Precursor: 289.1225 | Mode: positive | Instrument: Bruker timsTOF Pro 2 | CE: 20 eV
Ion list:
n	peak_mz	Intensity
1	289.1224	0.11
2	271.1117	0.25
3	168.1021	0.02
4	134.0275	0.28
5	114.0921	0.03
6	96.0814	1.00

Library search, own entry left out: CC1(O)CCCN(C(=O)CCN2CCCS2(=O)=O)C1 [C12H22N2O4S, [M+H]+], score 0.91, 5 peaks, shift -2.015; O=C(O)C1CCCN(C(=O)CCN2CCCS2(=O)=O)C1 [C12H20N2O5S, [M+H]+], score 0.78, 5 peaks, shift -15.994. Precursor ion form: [M+H]+. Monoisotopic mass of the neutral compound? 288.1144. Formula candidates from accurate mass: C15H19F3S (-2.5 ppm), C12H20N2O4S (+2.9 ppm), C9H19ClF2N4O2 (-4.3 ppm), C10H22FO6P (+4.9 ppm); 37 CHNOPSFCl formulas within 10 ppm. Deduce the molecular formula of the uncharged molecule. C12H20N2O4S. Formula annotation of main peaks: 271.1117 C12H19N2O3S+; 134.0275 C4H8NO2S+; 96.0814 C6H10N+. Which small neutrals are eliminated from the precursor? H2O (water) to 271.1117. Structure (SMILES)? O=C(CCN1CCCS1(=O)=O)N1CC(O)C2(CC2)C1.
